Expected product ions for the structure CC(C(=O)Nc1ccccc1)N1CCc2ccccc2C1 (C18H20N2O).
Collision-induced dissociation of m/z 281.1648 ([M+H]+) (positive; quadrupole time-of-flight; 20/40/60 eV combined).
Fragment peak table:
# Abundant, >30%
160.113 [C11H14N+]
# Less abundant, 5-30%
115.055 [C9H7+]; 117.070 [C9H9+]; 281.166 [C18H21N2O+]
# Low abundance, <5%
91.054 [C7H7+]; 105.070 [C8H9+]; 106.067 [C7H8N+]; 119.086 [C9H11+]; 128.063 [C10H8+]; 130.066 [C9H8N+]; 158.097 [C11H12N+]
CCS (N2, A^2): 169.8
